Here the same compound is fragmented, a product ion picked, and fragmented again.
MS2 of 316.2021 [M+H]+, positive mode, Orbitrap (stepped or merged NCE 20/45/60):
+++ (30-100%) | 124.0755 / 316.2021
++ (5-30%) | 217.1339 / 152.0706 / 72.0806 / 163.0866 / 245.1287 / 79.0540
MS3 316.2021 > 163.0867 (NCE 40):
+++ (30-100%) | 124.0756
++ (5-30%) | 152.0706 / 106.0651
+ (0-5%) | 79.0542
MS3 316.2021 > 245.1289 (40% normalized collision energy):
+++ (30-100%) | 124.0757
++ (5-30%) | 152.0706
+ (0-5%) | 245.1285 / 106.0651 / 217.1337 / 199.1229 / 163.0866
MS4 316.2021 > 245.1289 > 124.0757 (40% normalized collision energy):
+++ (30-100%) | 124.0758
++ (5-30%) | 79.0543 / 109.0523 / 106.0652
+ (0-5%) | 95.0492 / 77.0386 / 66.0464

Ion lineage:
C18H26N3O2+ -(C9H15NO)-> C9H11N2O+
C18H26N3O2+ -(C4H9N)-> C14H17N2O2+ -(C7H7NO)-> C7H10NO+
1. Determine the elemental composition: C18H25N3O2
2. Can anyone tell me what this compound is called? 4-ethyl-2-[4-(pyrrolidine-1-carbonyl)piperidine-1-carbonyl]pyridine
3. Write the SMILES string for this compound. CCc1ccnc(C(=O)N2CCC(C(=O)N3CCCC3)CC2)c1
